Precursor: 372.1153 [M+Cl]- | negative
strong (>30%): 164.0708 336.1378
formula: C16H23N3O3S
precursor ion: C16H23ClN3O3S-
neutral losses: ClH (hydrogen chloride) to 336.1378
smiles: CCOC(=O)c1ccc(NC(=S)NCCN2CCOCC2)cc1
name: ethyl 4-({[2-(morpholin-4-yl)ethyl]carbamothioyl}amino)benzoate
instrument: Orbitrap ID-X
collision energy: 20% (normalized)
